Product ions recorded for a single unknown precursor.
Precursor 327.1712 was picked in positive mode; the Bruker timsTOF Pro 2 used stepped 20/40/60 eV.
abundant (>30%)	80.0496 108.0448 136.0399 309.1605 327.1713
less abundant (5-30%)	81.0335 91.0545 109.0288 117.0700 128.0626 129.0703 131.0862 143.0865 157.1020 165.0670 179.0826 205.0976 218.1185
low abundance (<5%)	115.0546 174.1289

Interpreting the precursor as [M+H]+ gives M = 327.1712 - 1.0073, i.e. 326.1639 Da.
Candidates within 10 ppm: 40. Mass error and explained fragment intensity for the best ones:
C16H23FN2O4 -0.8 ppm, 89%
C19H22N2O3 +2.7 ppm, 100%
C14H23ClN6O +5.3 ppm, 98%
C13H23N6O2P +5.9 ppm, 100%
C12H19FN8O2 +7.4 ppm, 100%
Coverage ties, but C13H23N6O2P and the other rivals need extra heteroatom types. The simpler C19H22N2O3 is right (+2.7 ppm; RDBE 10).
Annotated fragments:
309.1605 C19H21N2O2+, loss of water (H2O)
179.0826 C9H11N2O2+, loss of C10H12O
157.1020 C12H13+, loss of C7H10N2O3
136.0399 C7H6NO2+, loss of C12H17NO
129.0703 C10H9+, loss of C9H14N2O3
108.0448 C6H6NO+, loss of C13H17NO2
91.0545 C7H7+, loss of C12H16N2O3; benzyl/tropylium
81.0335 C5H5O+, loss of C14H18N2O2
80.0496 C5H6N+, loss of C14H17NO3
Fragmentation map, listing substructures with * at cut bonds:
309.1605 *CC1CN(C(=O)c2ocnc2C2CC2)CCC1c1ccccc1
136.0399 *C(=O)c1ocnc1C1CC1
108.0448 *c1ocnc1C1CC1
91.0545 *C(*)c1ccccc1
What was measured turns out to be c1(C(=O)N2CCC(c3ccccc3)C(CO)C2)ocnc1C1CC1, i.e. C19H22N2O3.
Stereochemistry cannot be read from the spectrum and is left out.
